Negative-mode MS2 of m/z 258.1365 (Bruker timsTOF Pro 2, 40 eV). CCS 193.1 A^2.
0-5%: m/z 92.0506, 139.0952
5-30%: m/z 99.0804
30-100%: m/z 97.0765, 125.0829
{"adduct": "[M-H]-", "neutral_mass": "259.1433", "precursor_ion": "C13H16N5O-", "fragments": "125.0829 C5H9N4-; 92.0506 C6H6N-", "formula": "C13H17N5O", "rdbe": "8", "groups": "amide, benzene ring", "smiles": "CC(C)(C)c1nnnn1CC(=O)Nc1ccccc1"}
